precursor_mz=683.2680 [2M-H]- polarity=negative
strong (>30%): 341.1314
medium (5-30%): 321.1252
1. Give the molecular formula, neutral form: C19H19FN2O3
2. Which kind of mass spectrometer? Bruker timsTOF Pro 2
3. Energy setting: 40 eV
4. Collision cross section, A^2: 250.7
